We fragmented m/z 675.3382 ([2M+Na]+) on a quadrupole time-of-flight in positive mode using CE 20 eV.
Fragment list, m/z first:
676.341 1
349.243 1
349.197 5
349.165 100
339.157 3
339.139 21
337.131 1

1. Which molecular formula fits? C18H22N4O2
2. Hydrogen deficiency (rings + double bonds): 10
